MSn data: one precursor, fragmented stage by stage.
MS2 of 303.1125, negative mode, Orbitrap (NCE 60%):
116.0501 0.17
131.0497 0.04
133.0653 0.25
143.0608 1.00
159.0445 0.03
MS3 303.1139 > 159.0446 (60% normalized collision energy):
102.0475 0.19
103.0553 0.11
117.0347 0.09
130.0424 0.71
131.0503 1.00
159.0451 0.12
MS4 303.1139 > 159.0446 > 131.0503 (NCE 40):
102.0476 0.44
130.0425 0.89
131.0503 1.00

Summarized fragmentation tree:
C19H15N2O2- -(C9H8N2)-> C10H7O2- -(CO)-> C9H7O-
Q: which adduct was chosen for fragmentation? [M-H]-. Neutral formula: C19H16N2O2. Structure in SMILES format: c12ccccc1ncc(NC(=O)C1CCOc3ccccc31)c2.
